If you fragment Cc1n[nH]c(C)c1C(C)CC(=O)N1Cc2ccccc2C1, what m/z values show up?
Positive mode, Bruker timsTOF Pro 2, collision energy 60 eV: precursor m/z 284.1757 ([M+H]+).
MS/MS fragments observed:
[67.042,6]; [80.050,8]; [82.066,14]; [91.055,25];
[97.077,7]; [117.058,9]; [118.065,8]; [123.092,100]
